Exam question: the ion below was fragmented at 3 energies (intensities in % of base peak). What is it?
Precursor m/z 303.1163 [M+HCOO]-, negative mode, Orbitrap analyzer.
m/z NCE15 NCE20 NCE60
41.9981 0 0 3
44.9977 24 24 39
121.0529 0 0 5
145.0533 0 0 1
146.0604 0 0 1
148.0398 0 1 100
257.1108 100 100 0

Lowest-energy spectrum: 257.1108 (C12H15F2N2O2-) on top. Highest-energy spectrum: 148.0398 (C8H6NO2-) on top.
FRAGMENTS	257.1108 C12H15F2N2O2-; 148.0398 C8H6NO2-
FORMULA	C12H16F2N2O2
SMILES	c1(NC(=O)C(C)N)ccc(C)c(OCC(F)F)c1
